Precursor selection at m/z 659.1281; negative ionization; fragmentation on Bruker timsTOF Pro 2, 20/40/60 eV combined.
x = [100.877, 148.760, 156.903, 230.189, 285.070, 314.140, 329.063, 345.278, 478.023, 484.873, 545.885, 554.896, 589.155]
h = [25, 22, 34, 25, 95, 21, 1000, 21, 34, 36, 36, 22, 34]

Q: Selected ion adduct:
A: [2M-H]-
Q: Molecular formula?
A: C16H14N2O4S
